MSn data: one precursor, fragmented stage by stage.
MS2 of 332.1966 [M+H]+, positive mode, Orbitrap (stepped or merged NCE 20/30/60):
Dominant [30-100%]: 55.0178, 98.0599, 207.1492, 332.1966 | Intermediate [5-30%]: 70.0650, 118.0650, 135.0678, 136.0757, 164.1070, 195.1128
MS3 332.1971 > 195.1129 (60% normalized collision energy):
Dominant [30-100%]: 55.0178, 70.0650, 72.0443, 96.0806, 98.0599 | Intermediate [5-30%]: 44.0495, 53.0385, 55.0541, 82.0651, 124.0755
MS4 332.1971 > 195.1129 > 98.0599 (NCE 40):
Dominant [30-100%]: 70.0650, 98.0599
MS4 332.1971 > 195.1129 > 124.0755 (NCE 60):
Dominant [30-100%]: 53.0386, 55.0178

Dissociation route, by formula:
C18H26N3O3+ -(C8H11NO)-> C10H15N2O2+ -(C5H7NO)-> C5H8NO+
C18H26N3O3+ -(C8H11NO)-> C10H15N2O2+ -(C3H5NO)-> C7H10NO+
1. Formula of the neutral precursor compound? C18H25N3O3
2. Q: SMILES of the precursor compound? CCOc1ccccc1N1CCN(C(=O)C2CCCC(=O)N2)CC1
